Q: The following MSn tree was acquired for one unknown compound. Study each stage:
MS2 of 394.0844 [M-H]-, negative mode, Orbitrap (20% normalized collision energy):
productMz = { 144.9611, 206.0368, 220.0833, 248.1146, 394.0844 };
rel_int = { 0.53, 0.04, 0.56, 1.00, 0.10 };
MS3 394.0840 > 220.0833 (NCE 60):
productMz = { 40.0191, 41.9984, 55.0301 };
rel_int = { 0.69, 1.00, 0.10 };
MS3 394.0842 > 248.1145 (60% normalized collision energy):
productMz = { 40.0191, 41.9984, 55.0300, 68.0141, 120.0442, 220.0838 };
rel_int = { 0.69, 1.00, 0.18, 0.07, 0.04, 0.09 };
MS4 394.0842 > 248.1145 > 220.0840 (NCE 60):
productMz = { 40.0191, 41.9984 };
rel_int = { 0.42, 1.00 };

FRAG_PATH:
C17H18Cl2N5O2- -(C8H8Cl2)-> C9H10N5O2-
C17H18Cl2N5O2- -(C6H4Cl2)-> C11H14N5O2- -(C2H4)-> C9H10N5O2-
Elemental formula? C17H19Cl2N5O2. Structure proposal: Cc1nnc(CNC(=O)C2CCCN2C(=O)c2cc(Cl)ccc2Cl)n1C.
